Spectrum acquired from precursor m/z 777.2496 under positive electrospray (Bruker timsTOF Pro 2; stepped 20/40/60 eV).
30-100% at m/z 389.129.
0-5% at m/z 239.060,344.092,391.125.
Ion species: [2M+H]+
Neutral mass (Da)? 388.1205
Identify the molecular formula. C18H20N4O4S
Report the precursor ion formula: C36H41N8O8S2+
Any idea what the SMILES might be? COc1ccc(C2CN(c3nc4cc(S(N)(=O)=O)ccc4[nH]3)CCO2)cc1
Q: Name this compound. 2-[2-(4-methoxyphenyl)morpholin-4-yl]-1H-1,3-benzodiazole-5-sulfonamide
